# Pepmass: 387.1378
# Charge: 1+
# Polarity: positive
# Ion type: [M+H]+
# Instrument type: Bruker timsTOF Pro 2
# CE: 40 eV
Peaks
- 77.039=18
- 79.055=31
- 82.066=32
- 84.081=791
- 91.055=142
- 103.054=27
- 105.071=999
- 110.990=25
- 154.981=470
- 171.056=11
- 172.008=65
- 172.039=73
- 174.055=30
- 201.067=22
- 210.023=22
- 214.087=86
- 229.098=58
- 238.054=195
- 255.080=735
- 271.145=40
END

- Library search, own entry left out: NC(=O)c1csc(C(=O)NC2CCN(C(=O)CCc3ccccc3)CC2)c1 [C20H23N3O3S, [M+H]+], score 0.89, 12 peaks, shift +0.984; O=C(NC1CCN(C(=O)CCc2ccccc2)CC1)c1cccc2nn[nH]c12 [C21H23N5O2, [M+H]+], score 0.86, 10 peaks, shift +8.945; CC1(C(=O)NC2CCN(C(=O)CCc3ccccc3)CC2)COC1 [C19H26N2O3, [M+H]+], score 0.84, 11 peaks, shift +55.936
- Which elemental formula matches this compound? C20H22N2O4S
- Give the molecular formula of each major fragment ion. 154.981 C6H3O3S+, 105.071 C8H9+, 84.081 C5H10N+
- Any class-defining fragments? 91.055 = benzyl/tropylium; 84.081 = tetrahydropyridinium (piperidine type)
- Can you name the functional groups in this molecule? carboxylic acid, amide, benzene ring, piperidine, thiophene
- Chemical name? 5-{[1-(3-phenylpropanoyl)piperidin-4-yl]carbamoyl}thiophene-2-carboxylic acid
- SMILES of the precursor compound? O=C(O)c1ccc(C(=O)NC2CCN(C(=O)CCc3ccccc3)CC2)s1
